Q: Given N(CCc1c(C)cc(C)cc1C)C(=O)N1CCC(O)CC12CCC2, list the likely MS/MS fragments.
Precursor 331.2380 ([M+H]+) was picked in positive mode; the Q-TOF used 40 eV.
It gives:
67.0554 <3> "C5H7+"
74.0609 <4> "C3H8NO+"
77.0394 <7> "C6H5+"
79.0552 <36> "C6H7+"
81.0710 <6> "C6H9+"
82.0661 <5> "C5H8N+"
91.0547 <14> "C7H7+"
93.0704 <5> "C7H9+"
95.0861 <26> "C7H11+"
96.0817 <31> "C6H10N+"
105.0705 <7> "C8H9+"
107.0861 <20> "C8H11+"
119.0861 <7> "C9H11+"
122.0969 <3> "C8H12N+"
124.1127 <100> "C8H14N+"
132.0939 <2> "C10H12+"
142.1233 <65> "C8H16NO+"
145.1021 <6> "C11H13+"
147.1175 <82> "C11H15+"
150.0918 <6> "C9H12NO+"
Collision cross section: 177.7
